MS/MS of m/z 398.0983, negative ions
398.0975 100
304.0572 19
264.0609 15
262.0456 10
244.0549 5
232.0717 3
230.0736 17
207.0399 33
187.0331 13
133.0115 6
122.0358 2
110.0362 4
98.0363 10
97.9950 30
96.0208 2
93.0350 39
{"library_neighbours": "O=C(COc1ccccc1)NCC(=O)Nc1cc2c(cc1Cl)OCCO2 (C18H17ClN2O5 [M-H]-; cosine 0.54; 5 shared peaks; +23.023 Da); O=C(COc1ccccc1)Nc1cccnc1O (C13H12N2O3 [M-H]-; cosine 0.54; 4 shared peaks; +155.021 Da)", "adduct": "[M-H]-", "neutral_mass": "399.1053", "formula": "C20H18FN3O3S", "fragments": "304.0572 C14H11FN3O2S-; 264.0609 C12H11FN3OS-; 207.0399 C10H8FN2S-; 187.0331 C10H7N2S-; 93.0350 C6H5O-", "smiles": "O=C(COc1ccccc1)NCC(=O)Nc1ncc(Cc2ccccc2F)s1", "instrument": "Bruker timsTOF Pro 2", "collision_energy": "20/40/60 eV combined", "ccs": "199.9"}
